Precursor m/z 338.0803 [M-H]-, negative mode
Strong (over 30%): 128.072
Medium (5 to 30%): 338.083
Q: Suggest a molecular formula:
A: C16H18ClNO5
Q: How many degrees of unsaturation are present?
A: 8
Q: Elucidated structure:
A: CC1(C(=O)O)CCN(C(=O)Cc2cc(Cl)c3c(c2)OCCO3)C1
Q: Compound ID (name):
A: 1-[2-(8-chloro-2,3-dihydro-1,4-benzodioxin-6-yl)acetyl]-3-methylpyrrolidine-3-carboxylic acid
Q: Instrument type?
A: Bruker timsTOF Pro 2
Q: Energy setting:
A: 20/40/60 eV combined
Q: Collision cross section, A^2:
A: 185.8
